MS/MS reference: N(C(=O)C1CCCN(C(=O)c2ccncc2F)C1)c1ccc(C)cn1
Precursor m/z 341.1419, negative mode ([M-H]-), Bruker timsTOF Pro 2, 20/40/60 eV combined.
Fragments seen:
76.019=27 C5H2N-|96.026=493 C5H3FN-|107.062=642 C6H7N2-|
201.067=98 C11H9N2O2-|341.143=999 C18H18FN4O2-
